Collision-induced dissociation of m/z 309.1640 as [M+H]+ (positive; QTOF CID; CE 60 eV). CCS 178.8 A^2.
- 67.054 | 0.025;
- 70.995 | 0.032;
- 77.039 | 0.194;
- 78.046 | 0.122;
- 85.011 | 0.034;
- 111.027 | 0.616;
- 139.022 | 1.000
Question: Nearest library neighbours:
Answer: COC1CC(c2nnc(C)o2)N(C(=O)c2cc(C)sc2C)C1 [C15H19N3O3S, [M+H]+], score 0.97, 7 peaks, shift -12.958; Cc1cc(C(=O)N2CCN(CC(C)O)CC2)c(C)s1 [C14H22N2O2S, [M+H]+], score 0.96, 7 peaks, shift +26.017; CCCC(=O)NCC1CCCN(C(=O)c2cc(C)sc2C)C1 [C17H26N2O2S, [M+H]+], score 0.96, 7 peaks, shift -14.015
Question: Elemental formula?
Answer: C16H24N2O2S
Question: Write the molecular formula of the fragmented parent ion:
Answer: C16H25N2O2S+
Question: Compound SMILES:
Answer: Cc1cc(C(=O)N2CCN(C3CCCC3O)CC2)c(C)s1
